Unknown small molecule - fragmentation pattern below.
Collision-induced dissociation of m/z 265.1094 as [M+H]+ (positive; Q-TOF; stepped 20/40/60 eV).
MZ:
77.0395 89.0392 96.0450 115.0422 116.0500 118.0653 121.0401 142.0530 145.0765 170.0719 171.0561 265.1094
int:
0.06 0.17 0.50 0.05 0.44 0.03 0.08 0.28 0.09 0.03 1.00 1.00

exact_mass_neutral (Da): 264.1011. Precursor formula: C15H13N4O+. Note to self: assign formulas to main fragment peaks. 171.0561 C10H7N2O+, 145.0765 C9H9N2+, 142.0530 C9H6N2+, 121.0401 C6H5N2O+, 77.0395 C6H5+. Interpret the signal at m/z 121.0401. C6H5N2O+. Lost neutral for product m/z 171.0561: C5H6N2. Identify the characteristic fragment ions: 77.0395 = phenyl. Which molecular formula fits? C15H12N4O. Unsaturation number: 12. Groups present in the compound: amide, benzene ring, pyridine, pyrazole. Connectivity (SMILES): O=C(Nc1ccncc1)c1ccn(-c2ccccc2)n1.
